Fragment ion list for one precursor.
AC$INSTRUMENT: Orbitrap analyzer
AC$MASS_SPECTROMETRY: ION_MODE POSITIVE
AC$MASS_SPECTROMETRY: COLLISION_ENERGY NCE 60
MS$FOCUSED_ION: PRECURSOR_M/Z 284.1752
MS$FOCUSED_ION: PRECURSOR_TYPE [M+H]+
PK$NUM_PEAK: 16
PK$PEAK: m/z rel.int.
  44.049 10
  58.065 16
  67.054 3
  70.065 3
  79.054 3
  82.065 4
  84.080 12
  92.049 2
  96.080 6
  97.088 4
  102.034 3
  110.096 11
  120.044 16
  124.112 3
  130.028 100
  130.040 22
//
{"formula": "C17H21N3O", "groups": "amide, tertiary amine, nitrile, benzene ring, piperidine", "smiles": "CN1CCCC2CN(C(=O)c3cccc(C#N)c3)CCC21"}
